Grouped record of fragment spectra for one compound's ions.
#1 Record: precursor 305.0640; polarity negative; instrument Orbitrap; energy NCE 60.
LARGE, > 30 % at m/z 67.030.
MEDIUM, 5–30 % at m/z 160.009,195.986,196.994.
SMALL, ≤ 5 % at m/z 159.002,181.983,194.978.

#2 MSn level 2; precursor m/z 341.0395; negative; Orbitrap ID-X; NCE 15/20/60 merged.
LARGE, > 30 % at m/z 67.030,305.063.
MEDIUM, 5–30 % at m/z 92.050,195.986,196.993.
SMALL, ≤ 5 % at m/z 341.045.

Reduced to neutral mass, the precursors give 306.0713 from 305.0640 as [M-H]-; 306.0701 from 341.0395 as [M+Cl]-.
What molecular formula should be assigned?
C14H15ClN4S
Can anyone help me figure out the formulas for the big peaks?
from the [M-H]- precursor, 195.986 C8H5ClN2S-, 160.009 C8H4N2S-, 67.030 C3H3N2-
Please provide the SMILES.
Cc1cc(Cl)cc2sc(NCCCn3ccnc3)nc12
